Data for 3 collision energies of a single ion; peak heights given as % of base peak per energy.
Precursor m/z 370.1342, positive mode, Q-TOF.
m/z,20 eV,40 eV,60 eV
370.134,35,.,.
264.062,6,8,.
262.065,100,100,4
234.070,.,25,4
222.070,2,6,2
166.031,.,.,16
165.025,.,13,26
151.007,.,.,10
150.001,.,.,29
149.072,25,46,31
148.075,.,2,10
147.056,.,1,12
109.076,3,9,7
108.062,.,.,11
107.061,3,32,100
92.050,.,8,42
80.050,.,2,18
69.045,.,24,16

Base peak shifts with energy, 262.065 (C12H12N3O2S+) first, then 107.061 (C6H7N2+) at the top of the ramp.
{"adduct": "[M+H]+", "fragments": "262.065 C12H12N3O2S+; 234.070 C11H12N3OS+; 166.031 C8H8NOS+; 165.025 C6H5N4S+; 149.072 C8H9N2O+; 147.056 C8H7N2O+; 107.061 C6H7N2+; 92.050 C6H6N+", "formula": "C18H19N5O2S", "smiles": "c1(C)nnc(SCC(=O)NCc2ccccn2)n1-c1ccc(OC)cc1"}
